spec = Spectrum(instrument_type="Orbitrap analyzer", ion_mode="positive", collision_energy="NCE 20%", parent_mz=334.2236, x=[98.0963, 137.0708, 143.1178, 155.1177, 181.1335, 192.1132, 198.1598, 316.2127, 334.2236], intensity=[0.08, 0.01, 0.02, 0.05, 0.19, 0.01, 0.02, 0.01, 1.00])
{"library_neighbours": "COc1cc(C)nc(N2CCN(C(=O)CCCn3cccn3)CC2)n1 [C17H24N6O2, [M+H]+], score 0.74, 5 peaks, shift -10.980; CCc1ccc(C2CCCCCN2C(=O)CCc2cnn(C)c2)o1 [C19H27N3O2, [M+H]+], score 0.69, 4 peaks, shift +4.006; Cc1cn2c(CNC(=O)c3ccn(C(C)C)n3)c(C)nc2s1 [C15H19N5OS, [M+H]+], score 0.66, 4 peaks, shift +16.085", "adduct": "[M+H]+", "formula": "C17H27N5O2", "precursor_ion": "C17H28N5O2+", "smiles": "CCN1CCCC(N2CC(NC(=O)Cc3cc(C)nn3C)C2)C1=O"}
